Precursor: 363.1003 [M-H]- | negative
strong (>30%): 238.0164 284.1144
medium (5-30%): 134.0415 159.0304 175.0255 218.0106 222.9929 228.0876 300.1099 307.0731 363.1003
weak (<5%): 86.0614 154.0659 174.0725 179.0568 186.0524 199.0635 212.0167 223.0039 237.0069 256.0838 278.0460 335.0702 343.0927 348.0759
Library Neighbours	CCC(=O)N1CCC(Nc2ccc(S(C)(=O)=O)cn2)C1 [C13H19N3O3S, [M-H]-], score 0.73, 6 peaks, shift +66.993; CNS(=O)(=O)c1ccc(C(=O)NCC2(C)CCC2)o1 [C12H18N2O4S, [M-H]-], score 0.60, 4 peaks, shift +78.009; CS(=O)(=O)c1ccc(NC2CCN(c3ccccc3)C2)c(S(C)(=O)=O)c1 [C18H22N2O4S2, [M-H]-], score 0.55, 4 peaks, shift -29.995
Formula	C15H19F3N2O3S
Fragments	343.0927 C15H17F2N2O3S-; 307.0731 C12H14F3N2O2S-; 284.1144 C14H15F3N2O-; 238.0164 C8H7F3NO2S-
Neutral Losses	FH (hydrogen fluoride) to 343.0927
Groups	amide; sulfone; aniline nitrogen; benzene ring; pyrrolidine; trifluoromethyl
Smiles	CCC(=O)N1CCC(Nc2ccc(S(C)(=O)=O)cc2C(F)(F)F)C1
Instrument	Bruker timsTOF Pro 2
Collision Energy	40 eV
Ccs	184.4
